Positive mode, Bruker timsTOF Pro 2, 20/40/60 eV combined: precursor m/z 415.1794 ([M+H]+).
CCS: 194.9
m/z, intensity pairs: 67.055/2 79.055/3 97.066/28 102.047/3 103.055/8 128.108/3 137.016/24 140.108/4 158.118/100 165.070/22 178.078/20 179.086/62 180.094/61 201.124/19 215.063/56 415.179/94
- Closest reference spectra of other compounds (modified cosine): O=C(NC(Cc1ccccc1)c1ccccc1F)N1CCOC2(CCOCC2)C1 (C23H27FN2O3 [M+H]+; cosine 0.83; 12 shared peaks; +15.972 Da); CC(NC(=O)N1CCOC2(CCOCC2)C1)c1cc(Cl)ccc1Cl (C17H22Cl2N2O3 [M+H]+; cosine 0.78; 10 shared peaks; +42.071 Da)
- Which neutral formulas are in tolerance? C23H27ClN2O3 (+2.7 ppm), C13H25ClF2N8O3 (+3.6 ppm), C24H22N4O3 (+7.1 ppm), C18H29F3O5S (+8.1 ppm); 142 CHNOPSFCl formulas within 10 ppm
- State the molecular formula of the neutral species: C23H27ClN2O3
- Interpreted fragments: 215.063 C14H12Cl+, 180.094 C14H12+, 179.086 C14H11+, 158.118 C8H16NO2+, 97.066 C6H9O+
- Please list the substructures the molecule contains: urea, benzene ring, morpholine, aryl chloride
- Suggested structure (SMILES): c1(Cl)ccccc1CC(NC(=O)N1CCOC2(CCOCC2)C1)c1ccccc1
